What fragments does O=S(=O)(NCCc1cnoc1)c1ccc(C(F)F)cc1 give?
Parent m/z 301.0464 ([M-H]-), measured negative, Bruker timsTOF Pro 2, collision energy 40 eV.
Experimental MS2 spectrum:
122.0406 100
206.0092 64 C7H6F2NO2S-
102.0346 20
186.0031 2 C7H5FNO2S-
